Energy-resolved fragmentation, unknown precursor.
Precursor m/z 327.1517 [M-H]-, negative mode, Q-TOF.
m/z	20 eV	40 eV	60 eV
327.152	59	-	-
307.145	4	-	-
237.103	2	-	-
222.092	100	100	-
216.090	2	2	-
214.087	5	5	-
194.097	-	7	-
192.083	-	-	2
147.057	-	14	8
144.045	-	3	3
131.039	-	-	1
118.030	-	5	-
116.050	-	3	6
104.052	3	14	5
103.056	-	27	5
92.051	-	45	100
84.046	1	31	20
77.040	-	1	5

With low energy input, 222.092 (C15H12NO-) is the prominent product ion; with high energy input, 92.051 (C6H6N-) is.
- Give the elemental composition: C19H21FN2O2
- Report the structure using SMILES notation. CC(C)(F)C(=O)NC(Cc1ccccc1)C(=O)Nc1ccccc1
